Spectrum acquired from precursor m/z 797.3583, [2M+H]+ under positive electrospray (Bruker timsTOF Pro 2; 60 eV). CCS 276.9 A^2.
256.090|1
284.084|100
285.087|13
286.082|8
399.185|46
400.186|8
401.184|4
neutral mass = 398.1761
formula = C23H27ClN2O2
groups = amide; alcohol; aniline nitrogen; benzene ring; piperidine; aryl chloride
smiles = O=C(c1cccc(NC2CC(c3ccccc3Cl)C2)c1)N1CCCC(CO)C1
name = [1-(3-{[3-(2-chlorophenyl)cyclobutyl]amino}benzoyl)piperidin-3-yl]methanol
